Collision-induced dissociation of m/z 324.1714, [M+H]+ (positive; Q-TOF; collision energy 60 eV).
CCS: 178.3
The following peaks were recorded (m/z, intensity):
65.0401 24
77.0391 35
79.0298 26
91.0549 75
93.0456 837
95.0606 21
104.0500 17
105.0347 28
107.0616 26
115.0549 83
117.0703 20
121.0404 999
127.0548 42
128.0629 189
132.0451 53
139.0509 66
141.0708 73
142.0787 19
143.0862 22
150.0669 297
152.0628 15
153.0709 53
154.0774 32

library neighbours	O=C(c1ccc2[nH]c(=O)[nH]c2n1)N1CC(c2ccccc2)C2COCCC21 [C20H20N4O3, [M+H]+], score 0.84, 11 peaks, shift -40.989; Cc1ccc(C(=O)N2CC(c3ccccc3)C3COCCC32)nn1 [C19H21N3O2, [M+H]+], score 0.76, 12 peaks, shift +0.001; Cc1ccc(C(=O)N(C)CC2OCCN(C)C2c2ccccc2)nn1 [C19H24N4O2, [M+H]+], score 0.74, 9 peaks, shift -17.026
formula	C19H21N3O2
smiles	Cc1ccc(C(=O)N2CC3(CCOCC3)C2c2ccccc2)nn1
